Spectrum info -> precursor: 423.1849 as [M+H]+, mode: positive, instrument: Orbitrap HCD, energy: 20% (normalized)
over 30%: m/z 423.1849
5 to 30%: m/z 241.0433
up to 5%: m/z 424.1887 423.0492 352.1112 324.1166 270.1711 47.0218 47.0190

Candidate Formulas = C23H26N4O2S (-0.1 ppm), C17H25F3N4O5 (-0.2 ppm), C21H20F2N8 (-0.7 ppm), C20H27FN4O3S (-2.8 ppm), C10H22F4N10O4 (+3.5 ppm); 81 CHNOPSFCl formulas within 5 ppm
Formula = C23H26N4O2S
Name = N-(CYCLOPROPYLMETHYL)-1-[3-(4-METHYLPHENYL)-4-OXO-3H,4H-THIENO[3,2-D]PYRIMIDIN-2-YL]PIPERIDINE-4-CARBOXAMIDE
Smiles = Cc1ccc(-n2c(N3CCC(C(=O)NCC4CC4)CC3)nc3ccsc3c2=O)cc1
